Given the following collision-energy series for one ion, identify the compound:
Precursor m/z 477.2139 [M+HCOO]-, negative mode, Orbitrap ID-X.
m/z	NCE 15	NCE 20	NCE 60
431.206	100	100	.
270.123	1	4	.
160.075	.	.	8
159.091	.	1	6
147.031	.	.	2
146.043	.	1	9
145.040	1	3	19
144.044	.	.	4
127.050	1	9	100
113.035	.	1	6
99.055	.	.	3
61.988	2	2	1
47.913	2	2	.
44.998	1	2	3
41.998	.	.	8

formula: C25H28N4O3
smiles: CCC(NC(=O)c1cc2cc(OC)ccc2n1C)C(=O)NCCc1c[nH]c2ccccc12
